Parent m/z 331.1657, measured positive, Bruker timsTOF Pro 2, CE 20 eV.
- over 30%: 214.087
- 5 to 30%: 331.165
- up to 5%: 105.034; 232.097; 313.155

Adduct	[M+H]+
Candidate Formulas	C18H22N2O4 (+1.4 ppm), C13H22F4N2O3 (+5.4 ppm), C8H21ClF2N10 (-7.0 ppm); 47 CHNOPSFCl formulas within 10 ppm
Formula	C18H22N2O4
Groups	carboxylic acid, amide, benzene ring
Smiles	CC(C)C(NC(=O)CCCc1ncc(-c2ccccc2)o1)C(=O)O
